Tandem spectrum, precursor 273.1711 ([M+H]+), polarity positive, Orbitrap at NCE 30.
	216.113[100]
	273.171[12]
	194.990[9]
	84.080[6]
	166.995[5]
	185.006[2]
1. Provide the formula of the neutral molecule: C15H20N4O
2. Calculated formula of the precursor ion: C15H21N4O+
3. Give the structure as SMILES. COc1ccc2nc(N3CCN(C)CC3)c(C)nc2c1
4. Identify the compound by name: 6-methoxy-3-methyl-2-(4-methylpiperazin-1-yl)quinoxaline
